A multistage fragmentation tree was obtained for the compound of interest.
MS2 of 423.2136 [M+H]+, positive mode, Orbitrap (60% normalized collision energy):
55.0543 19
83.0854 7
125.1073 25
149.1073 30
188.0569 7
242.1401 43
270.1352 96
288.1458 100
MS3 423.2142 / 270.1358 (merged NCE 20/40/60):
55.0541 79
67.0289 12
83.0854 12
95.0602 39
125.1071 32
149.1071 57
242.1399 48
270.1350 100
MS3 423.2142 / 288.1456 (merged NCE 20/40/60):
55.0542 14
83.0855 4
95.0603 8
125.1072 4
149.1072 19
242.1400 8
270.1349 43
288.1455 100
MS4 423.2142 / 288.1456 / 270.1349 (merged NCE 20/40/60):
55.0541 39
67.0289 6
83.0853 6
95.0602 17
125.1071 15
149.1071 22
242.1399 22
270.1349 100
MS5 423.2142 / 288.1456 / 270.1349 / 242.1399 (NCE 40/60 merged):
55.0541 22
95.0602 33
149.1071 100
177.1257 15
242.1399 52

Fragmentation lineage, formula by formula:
C22H27N6O3+, minus C8H11NO2 gives C14H16N5O+
Candidate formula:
C22H26N6O3
Name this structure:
N-(2,4-DIMETHOXYPHENYL)-1-[6-(3-METHYLPIPERIDIN-1-YL)PYRIMIDIN-4-YL]-1H-IMIDAZOLE-4-CARBOXAMIDE
Structure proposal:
COc1ccc(NC(=O)c2cn(-c3cc(N4CCCC(C)C4)ncn3)cn2)c(OC)c1
